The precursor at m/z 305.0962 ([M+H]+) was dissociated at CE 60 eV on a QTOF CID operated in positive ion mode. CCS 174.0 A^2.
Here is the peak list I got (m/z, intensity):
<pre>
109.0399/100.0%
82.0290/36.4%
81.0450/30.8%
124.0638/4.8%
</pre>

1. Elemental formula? C15H16N2O3S
2. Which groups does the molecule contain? methoxy, aniline nitrogen, sulfonamide, benzene ring, pyridine
3. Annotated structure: COc1ccc(NS(=O)(=O)c2ccc3c(c2)CCC3)cn1
4. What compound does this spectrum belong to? N-(6-methoxypyridin-3-yl)-2,3-dihydro-1H-indene-5-sulfonamide
